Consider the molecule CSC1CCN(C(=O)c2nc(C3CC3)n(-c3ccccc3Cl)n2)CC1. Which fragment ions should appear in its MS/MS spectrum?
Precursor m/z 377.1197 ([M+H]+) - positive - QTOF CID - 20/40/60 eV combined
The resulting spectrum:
s [over 30%]: [151.0065, 246.0438 [C12H9ClN3O+], 377.1210 [C18H22ClN4OS+]]
m [5 to 30%]: [99.0004, 111.0004, 264.0545, 329.1169 [C17H18ClN4O+]]
w [up to 5%]: [139.0067, 179.0017, 275.0704 [C13H12ClN4O+], 294.0466]
CCS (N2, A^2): 191.2
